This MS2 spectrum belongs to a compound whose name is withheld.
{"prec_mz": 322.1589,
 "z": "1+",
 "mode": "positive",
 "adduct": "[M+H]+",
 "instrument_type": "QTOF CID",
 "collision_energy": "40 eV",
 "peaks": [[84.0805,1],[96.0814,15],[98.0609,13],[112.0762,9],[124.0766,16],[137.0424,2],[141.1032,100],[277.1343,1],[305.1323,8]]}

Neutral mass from [M+H]+: 322.1589 - 1.0073 = 321.1516 Da.
Taking C16H23N3O2S from the 33 candidates at 10 ppm (+1.6 ppm error, RDBE 7).
Here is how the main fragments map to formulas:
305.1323 C16H21N2O2S+, loss of ammonia (H3N)
141.1032 C7H13N2O+, loss of C9H11NOS
124.0766 C7H10NO+, loss of C9H14N2OS
112.0762 C6H10NO+, loss of C10H14N2OS
98.0609 C5H8NO+, loss of C11H16N2OS
96.0814 C6H10N+, loss of C10H14N2O2S
The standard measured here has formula C16H23N3O2S and structure NC(=O)C1CCN(CC(=O)N2CCCC2c2ccsc2)CC1.
